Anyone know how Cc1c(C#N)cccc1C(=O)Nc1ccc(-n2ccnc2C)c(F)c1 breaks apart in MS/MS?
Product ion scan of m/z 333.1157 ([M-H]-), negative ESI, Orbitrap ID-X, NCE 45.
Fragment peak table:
(41.9981;13) CNO- / (116.0500;100) C8H6N- / (190.0778;14) C10H9FN3- / (196.0508;19) C11H6N3O- / (201.0336;4) / (216.0570;45) / (333.1154;7) C19H14FN4O-
